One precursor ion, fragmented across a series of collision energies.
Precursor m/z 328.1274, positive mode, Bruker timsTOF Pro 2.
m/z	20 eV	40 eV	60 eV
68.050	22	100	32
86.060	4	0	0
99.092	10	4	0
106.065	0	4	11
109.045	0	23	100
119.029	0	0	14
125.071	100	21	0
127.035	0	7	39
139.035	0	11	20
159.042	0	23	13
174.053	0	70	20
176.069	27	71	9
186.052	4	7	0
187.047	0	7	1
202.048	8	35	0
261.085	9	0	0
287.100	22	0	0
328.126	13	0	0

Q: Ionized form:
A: [M+H]+
Q: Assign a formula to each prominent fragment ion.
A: 287.100 C13H14F3N2O2+, 202.048 C9H7F3NO+, 176.069 C8H9F3N+, 174.053 C8H7F3N+, 159.042 C8H6F3+, 139.035 C8H5F2+, 125.071 C6H9N2O+, 119.029 C8H4F+
Q: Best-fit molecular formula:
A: C15H16F3N3O2
Q: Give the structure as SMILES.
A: CC(CC#N)N(C)C(=O)C(=O)Nc1cccc(CC(F)(F)F)c1
